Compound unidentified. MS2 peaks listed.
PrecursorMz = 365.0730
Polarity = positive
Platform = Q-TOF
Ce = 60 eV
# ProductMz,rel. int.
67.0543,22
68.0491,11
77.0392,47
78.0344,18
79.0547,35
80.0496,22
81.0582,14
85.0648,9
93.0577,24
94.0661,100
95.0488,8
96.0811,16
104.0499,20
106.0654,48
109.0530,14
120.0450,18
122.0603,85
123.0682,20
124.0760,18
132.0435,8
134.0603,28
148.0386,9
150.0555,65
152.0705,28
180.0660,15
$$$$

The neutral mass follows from [M+H]+ as 365.0730 - 1.0073 = 364.0657 Da.
Elemental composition C17H17ClN2O3S (+2.4 ppm, RDBE 10), picked from 153 formulas within 10 ppm.
Working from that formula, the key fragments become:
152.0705 C8H10NO2+, loss of C9H8ClNOS
150.0555 C8H8NO2+, loss of C9H10ClNOS
134.0603 C8H8NO+, loss of C9H10ClNO2S
122.0603 C7H8NO+, loss of C10H10ClNO2S
106.0654 C7H8N+, loss of C10H10ClNO3S
94.0661 C6H8N+, loss of C11H10ClNO3S
93.0577 C6H7N+, loss of C11H11ClNO3S
80.0496 C5H6N+, loss of C12H12ClNO3S
77.0392 C6H5+, loss of C11H13ClN2O3S; phenyl
ID: O=C(c1coc(C2CCOCC2)n1)N1CCSc2ccc(Cl)cc21  FORMULA: C17H17ClN2O3S
